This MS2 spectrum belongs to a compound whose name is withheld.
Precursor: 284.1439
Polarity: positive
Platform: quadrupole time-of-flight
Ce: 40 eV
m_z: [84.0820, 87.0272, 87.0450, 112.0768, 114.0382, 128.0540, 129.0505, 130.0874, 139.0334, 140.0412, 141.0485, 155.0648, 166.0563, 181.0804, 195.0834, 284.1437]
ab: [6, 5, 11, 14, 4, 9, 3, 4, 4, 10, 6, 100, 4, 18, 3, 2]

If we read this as [M+H]+, the neutral should be 284.1439 - 1.0073 = 283.1366 Da.
Candidates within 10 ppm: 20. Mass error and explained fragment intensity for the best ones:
C13H21N3O2S +4.2 ppm, 98%
C11H23FNO4P +6.2 ppm, 88%
C10H19F2N3O4 +8.0 ppm, 90%
C8H19F2N7S -8.6 ppm, 82%
Evidence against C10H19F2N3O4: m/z 114.0382 is matched only by C5H8NS+ from C13H21N3O2S.
Preferred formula C13H21N3O2S -- +4.2 ppm, RDBE 5, strongest fragment support.
So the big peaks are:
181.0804 C9H13N2S+, loss of C4H9NO2
155.0648 C7H11N2S+, loss of C6H11NO2
141.0485 C6H9N2S+, loss of C7H13NO2
140.0412 C6H8N2S+, loss of C7H14NO2
112.0768 C6H10NO+, loss of C7H12N2OS
87.0450 C4H7O2+, loss of C9H15N3S
84.0820 C5H10N+, loss of C8H12N2O2S
Which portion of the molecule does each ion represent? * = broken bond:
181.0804 *CCN(CC*)c1ncc(CC)s1
87.0450 *CCCC(=O)O
Verdict: CCc1cnc(N2CCN(CCCC(=O)O)CC2)s1 (formula C13H21N3O2S).
